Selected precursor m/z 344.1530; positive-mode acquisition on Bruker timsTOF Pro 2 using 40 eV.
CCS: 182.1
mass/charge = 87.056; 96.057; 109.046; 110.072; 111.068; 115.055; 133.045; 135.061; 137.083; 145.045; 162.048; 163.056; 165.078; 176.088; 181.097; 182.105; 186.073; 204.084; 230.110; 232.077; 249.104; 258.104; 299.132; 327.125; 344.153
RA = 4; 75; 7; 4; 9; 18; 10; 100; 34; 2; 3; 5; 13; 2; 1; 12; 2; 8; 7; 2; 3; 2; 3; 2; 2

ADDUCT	[M+H]+
FORMULA	C17H18FN5O2
FRAGMENTS	299.132 C16H16FN4O+; 249.104 C13H14FN2O2+; 204.084 C12H11FNO+; 163.056 C10H8FO+; 135.061 C9H8F+; 133.045 C9H6F+; 109.046 C7H6F+; 87.056 C3H7N2O+
DIAGNOSTIC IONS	109.046 = fluorobenzyl
RDBE	11
NAME	7-[4-(4-fluorophenyl)but-3-enoyl]-3-methyl-5H,6H,7H,8H-[1,2,4]triazolo[4,3-a]pyrazine-6-carboxamide
SMILES	Cc1nnc2n1CC(C(N)=O)N(C(=O)CC=Cc1ccc(F)cc1)C2
